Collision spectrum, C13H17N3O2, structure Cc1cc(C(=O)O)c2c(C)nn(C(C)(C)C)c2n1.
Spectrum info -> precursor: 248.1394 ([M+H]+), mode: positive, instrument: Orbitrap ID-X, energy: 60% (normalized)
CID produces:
data = [(80.049, 179), (91.054, 109), (92.049, 109), (95.049, 138), (105.045, 117), (107.060, 187), (108.081, 115), (110.060, 107), (118.065, 102), (120.081, 428), (133.040, 110), (136.076, 514), (148.087, 109, "C8H10N3+"), (164.070, 198), (164.082, 189, "C8H10N3O+"), (192.077, 999, "C9H10N3O2+")]
